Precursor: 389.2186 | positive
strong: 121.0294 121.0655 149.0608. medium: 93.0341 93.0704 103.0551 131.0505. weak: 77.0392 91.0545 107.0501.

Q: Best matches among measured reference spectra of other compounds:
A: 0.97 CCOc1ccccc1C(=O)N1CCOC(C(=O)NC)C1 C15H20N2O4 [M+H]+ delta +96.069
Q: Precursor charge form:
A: [M+H]+
Q: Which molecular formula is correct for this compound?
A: C20H28N4O4
Q: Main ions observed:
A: 149.0608 C9H9O2+, 121.0655 C8H9O+, 121.0294 C7H5O2+
Q: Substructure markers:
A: 77.0392 = phenyl
Q: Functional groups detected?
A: amide; tertiary amine; benzene ring; piperazine; pyrrolidine
Q: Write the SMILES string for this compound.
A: CCOc1ccccc1C(=O)N1CCCC1C(=O)N1CCN(CC(N)=O)CC1
Q: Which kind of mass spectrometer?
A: Bruker timsTOF Pro 2
Q: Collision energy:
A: 60 eV
Q: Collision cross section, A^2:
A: 189.4
